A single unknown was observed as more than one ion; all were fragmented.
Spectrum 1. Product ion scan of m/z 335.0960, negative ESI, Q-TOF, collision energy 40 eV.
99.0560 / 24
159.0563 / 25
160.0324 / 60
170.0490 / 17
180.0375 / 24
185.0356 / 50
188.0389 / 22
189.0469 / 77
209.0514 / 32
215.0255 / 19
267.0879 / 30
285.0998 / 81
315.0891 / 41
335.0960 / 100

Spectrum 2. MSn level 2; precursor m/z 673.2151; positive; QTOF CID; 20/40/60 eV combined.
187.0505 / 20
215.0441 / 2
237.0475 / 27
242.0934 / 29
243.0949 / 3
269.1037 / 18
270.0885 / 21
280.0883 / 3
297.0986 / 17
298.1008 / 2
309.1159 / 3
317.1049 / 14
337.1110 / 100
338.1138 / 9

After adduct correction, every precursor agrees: 336.1033 from 335.0960 as [M-H]-, 336.1039 from 673.2151 as [2M+H]+.
Formula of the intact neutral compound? C15H14F2N4O3
Peak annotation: from the [2M+H]+ precursor, 337.1110 C15H15F2N4O3+; 317.1049 C15H14FN4O3+; 297.0986 C15H13N4O3+; 269.1037 C14H13N4O2+; 187.0505 C10H7N2O2+
Tentative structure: O=C1CN(C(=O)c2c[nH]nc2-c2cccc(OC(F)F)c2)CCN1
Record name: 4-{3-[3-(difluoromethoxy)phenyl]-1H-pyrazole-4-carbonyl}piperazin-2-one
